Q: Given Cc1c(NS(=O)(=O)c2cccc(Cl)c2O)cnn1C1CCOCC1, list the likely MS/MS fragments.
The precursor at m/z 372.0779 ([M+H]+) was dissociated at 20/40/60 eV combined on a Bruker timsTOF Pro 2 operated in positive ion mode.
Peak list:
(67.055,24) [C5H7+],(81.046,43) [C4H5N2+],(85.066,52) [C5H9O+],(96.056,68) [C4H6N3+],(97.064,23),(98.072,120) [C4H8N3+],(110.072,69) [C5H8N3+],(180.114,41) [C9H14N3O+],(182.129,194) [C9H16N3O+],(288.021,171) [C10H11ClN3O3S+],(300.021,154) [C11H11ClN3O3S+],(372.079,999) [C15H19ClN3O4S+]
